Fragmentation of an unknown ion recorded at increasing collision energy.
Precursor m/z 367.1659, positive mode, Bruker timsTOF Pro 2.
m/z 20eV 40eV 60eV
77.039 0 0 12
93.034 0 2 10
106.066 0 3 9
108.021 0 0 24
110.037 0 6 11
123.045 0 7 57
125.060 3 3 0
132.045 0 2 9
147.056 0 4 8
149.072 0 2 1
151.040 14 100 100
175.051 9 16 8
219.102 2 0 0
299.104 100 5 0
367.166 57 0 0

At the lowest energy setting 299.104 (C16H15N2O4+) is the base peak; at the highest, 151.040 (C8H7O3+) is.
adduct: [M+H]+
fragments: 299.104 C16H15N2O4+; 175.051 C9H7N2O2+; 151.040 C8H7O3+; 123.045 C7H7O2+; 77.039 C6H5+
formula: C21H22N2O4
smiles: COc1cc(C(=O)Nc2ccc3c(c2)C(=O)NC3)ccc1OC1CCCC1
